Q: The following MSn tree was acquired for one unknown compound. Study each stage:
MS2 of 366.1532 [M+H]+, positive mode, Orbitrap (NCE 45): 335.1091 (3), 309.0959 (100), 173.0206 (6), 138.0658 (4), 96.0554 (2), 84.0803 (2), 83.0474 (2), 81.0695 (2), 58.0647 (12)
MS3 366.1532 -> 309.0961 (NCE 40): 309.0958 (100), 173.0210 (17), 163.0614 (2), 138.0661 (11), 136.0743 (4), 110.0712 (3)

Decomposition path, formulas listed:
C17H19F3N5O+ -(C3H7N)-> C14H12F3N4O+
Question: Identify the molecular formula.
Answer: C17H18F3N5O
Question: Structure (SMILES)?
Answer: CN1CCN(c2ncc(NC(=O)c3ccc(C(F)(F)F)cc3)cn2)CC1
